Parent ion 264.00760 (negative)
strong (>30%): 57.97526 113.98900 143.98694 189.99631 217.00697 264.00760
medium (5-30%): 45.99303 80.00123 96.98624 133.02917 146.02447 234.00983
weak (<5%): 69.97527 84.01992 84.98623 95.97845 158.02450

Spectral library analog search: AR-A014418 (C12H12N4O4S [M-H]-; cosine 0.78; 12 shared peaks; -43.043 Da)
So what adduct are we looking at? [M-H]-
Best-fit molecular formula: C10H7N3O4S
Can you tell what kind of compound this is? Benzoic acids and derivatives
What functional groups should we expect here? amide, phenol, nitro, benzene ring, thiazole
Title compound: Tizoxanide
Please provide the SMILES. O=C(Nc1ncc([N+](=O)[O-])s1)c1ccccc1O
MS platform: Orbitrap ID-X
Collision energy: stepped or merged NCE 20/30/60
